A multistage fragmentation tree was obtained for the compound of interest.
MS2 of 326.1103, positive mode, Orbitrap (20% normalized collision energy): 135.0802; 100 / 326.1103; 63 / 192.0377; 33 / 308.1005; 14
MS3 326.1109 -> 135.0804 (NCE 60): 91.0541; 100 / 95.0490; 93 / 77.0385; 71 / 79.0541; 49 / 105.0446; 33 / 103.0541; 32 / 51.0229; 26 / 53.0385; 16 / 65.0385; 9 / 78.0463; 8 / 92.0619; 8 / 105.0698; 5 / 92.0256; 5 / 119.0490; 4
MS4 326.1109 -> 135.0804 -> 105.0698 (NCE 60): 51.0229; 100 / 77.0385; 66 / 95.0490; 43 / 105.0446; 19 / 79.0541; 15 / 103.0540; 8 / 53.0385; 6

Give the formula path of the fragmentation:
C15H15F3N3O2+ -(C6H4F3N3O)-> C9H11O+ -(CH2O)-> C8H9+
Precursor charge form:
[M+H]+
Which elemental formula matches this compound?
C15H14F3N3O2
Report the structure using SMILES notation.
C(Cc1cccc(OC)c1)NC(=O)c1nccc(C(F)(F)F)n1
Q: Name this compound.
N-[2-(3-methoxyphenyl)ethyl]-4-(trifluoromethyl)pyrimidine-2-carboxamide
